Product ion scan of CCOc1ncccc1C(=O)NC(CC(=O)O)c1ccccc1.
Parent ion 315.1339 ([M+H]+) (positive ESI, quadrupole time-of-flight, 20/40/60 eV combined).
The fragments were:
strong (>30%): 122.024 150.055 167.082
medium (5-30%): 77.039 79.054 94.029 107.050 131.049 255.113
weak (<5%): 66.034 78.034 103.054 124.038 139.051 149.061 297.123
CCS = 169.7
